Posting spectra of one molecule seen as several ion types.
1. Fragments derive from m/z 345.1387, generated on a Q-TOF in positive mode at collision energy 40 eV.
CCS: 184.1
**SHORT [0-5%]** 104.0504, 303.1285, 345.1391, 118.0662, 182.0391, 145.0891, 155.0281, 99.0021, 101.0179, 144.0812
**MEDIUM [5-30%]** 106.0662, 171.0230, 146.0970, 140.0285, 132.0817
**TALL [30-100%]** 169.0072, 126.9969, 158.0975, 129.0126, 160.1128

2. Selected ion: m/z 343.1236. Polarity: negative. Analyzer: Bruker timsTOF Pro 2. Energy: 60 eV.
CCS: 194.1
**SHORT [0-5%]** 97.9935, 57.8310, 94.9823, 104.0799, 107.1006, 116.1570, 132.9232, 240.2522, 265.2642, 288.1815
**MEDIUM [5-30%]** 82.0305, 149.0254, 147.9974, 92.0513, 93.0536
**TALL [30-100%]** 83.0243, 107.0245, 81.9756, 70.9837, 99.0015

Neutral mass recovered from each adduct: 344.1314 from 345.1387 as [M+H]+, 344.1309 from 343.1236 as [M-H]-.
Give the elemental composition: C17H20N4O2S. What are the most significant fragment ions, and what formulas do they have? from the [M-H]- precursor, 147.9974 C6H2N3S-, 99.0015 C3H3N2S-, 92.0513 C6H6N-, 82.0305 C4H4NO-, 81.9756 C3NS-. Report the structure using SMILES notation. CC(=O)Nc1nc(C(=O)NCC2CCN(c3ccccc3)C2)cs1.
